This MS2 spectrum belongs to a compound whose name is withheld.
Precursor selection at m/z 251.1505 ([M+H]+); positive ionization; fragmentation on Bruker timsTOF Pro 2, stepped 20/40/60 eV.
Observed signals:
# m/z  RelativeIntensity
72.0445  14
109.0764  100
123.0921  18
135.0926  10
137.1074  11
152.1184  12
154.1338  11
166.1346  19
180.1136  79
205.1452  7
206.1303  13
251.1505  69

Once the [M+H]+ adduct is accounted for, M = 251.1505 - 1.0073 = 250.1432 Da.
With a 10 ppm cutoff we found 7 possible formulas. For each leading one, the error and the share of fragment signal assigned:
C12H18N4O2 +1.0 ppm, 100%
C9H19FN4O3 -3.6 ppm, 19%
C7H19ClN8 +4.4 ppm, 27%
Note: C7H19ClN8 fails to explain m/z 166.1346, but C12H18N4O2 accounts for it as C9H16N3+.
Since C12H18N4O2 explains more fragment intensity than any rival, it was chosen (+1.0 ppm, RDBE 6).
The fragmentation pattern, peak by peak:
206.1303 C11H16N3O+, loss of formamide (or NH3 + CO) (CH3NO)
180.1136 C9H14N3O+, loss of C3H5NO
166.1346 C9H16N3+, loss of C3H3NO2
152.1184 C8H14N3+, loss of C4H5NO2
137.1074 C8H13N2+, loss of C4H6N2O2
135.0926 C8H11N2+, loss of C4H8N2O2
123.0921 C7H11N2+, loss of C5H8N2O2
109.0764 C6H9N2+, loss of C6H10N2O2
72.0445 C3H6NO+, loss of C9H13N3O
Fragment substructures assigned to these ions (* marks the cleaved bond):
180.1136 *C(=O)N1CCCc2c(cnn2C)C1
152.1184 *N1CCCc2c(cnn2C)C1
137.1074 *CCCc1c(C*)cnn1C
135.0926 *CCCc1c(C*)cnn1C
Assigned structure Cn1ncc2c1CCCN(C(=O)C1(O)CNC1)C2; molecular formula C12H18N4O2.
